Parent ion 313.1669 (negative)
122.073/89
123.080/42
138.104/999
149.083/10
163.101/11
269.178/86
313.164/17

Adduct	[M-H]-
Candidate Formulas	C17H22N4O2 (-0.3 ppm), C9H24ClFN8O (-1.2 ppm), C11H28Cl2N6 (-3.4 ppm), C12H22F4N4O (+3.8 ppm); 29 CHNOPSFCl formulas within 10 ppm
Formula	C17H22N4O2
Fragments	269.178 C16H21N4-; 138.104 C7H12N3-; 123.080 C8H11O-; 122.073 C6H8N3-
Neutral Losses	CO2 (carbon dioxide) to 269.178
Rdbe	9
Smiles	CC(C)c1nnc(CN2Cc3ccccc3C(C(=O)O)C2)n1C
Instrument	Bruker timsTOF Pro 2
Collision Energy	20/40/60 eV combined
Ccs	188.7
